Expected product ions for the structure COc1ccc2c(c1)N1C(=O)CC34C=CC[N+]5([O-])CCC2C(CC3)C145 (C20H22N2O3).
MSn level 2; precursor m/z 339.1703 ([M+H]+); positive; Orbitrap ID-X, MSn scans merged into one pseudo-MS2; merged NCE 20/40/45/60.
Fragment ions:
   mass/charge         I(rel)
-----------------------------
      339.1705            999
      322.1678            404
      321.1601            151
      212.1073             53
      210.0916             36
      293.1288             30
      294.1731             27
      167.0732             26
      239.0943             23
      211.0994             22
      169.0888             20
      225.1149             20
